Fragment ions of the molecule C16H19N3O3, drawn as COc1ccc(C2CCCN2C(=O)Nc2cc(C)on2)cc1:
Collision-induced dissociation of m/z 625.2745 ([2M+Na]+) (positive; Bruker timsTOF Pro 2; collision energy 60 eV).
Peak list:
- 30-100%: 200.1056 [C11H15NNaO+], 324.1330 [C16H19N3NaO3+]
- 5-30%: 147.0173 [C5H4N2NaO2+]
- 0-5%: 121.0371 [C4H6N2NaO+], 243.1123
